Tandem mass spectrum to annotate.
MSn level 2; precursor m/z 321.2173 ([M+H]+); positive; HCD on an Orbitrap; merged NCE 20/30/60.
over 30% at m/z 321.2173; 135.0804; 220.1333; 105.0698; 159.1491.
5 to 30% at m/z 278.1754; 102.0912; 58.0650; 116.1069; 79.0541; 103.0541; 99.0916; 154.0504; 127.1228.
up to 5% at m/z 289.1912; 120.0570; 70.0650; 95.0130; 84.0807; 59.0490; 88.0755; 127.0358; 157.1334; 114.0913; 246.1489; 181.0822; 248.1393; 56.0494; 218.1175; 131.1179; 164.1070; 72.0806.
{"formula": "C18H28N2O3", "smiles": "COCCN1CCCN(C(=O)C(C)c2cccc(OC)c2)CC1"}
